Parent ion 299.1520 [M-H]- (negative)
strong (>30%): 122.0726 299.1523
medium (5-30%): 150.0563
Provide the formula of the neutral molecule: C16H20N4O2. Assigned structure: COc1cccc(C(=O)NCCNc2nc(C)cnc2C)c1. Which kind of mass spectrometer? Bruker timsTOF Pro 2. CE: stepped 20/40/60 eV. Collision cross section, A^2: 178.3.
